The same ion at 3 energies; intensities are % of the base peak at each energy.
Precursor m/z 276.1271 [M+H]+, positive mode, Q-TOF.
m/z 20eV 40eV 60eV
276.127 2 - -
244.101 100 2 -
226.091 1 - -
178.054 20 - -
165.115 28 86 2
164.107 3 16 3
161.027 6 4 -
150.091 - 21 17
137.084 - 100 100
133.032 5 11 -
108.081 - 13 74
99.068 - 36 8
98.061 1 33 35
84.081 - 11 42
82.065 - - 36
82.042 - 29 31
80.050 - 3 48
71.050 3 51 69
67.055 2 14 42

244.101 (C11H18NO3S+) rules the low-energy spectrum, and 137.084 (C8H11NO+) rules the high-energy one.
Which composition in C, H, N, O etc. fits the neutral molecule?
C12H21NO4S
Putative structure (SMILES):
COC1CCCC1NC(=O)C1(S(C)(=O)=O)CCC1
